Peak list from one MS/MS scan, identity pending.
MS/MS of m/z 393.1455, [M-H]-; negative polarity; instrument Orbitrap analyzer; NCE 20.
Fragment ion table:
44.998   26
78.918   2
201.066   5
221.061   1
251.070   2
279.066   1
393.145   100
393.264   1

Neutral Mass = 394.1529
Precursor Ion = C22H21N2O5-
Fragments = 44.998 CHO2-
Formula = C22H22N2O5
Rdbe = 13
Groups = lactam; ketone; tertiary amine; benzene ring
Smiles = CN(C)CCN1C(=O)C(=O)C(=C(O)c2ccccc2)C1c1ccc2c(c1)OCO2
